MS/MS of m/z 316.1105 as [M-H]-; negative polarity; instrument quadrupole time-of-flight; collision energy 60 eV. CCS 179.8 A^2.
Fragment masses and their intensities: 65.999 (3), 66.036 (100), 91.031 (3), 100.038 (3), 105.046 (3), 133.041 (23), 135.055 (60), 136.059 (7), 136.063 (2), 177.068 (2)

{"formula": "C16H16FN3O3", "smiles": "c1(C(CO)NC(=O)c2cc(=O)[nH]c(C3CC3)n2)cccc(F)c1"}
